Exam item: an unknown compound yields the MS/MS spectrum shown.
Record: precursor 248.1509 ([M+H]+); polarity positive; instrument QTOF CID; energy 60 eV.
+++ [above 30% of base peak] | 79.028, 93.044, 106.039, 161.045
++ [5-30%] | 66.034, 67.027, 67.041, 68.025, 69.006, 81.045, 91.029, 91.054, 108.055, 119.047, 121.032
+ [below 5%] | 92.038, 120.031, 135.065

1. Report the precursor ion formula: C12H18N5O+
2. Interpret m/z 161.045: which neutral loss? C5H13N
3. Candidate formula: C12H17N5O
4. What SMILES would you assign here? n12nc(C(=O)NC(C)(C)CC)nc1nccc2C
